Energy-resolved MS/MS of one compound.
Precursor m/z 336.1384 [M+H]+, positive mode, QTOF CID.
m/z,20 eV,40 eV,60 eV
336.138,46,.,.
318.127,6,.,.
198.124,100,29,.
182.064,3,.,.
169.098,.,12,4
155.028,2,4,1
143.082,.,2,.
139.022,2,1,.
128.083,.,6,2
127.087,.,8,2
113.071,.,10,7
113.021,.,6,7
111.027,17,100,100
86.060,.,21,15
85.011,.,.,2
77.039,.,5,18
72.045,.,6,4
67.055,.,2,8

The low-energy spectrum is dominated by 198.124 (C9H16N3O2+), the high-energy spectrum by 111.027 (C6H7S+).
Interpreted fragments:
198.124 C9H16N3O2+, 169.098 C8H13N2O2+, 111.027 C6H7S+, 86.060 C4H8NO+
Best-fit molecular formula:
C16H21N3O3S
In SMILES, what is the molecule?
CC(C)c1nnc(C2CN(C(=O)C(C)c3ccsc3)CCO2)o1
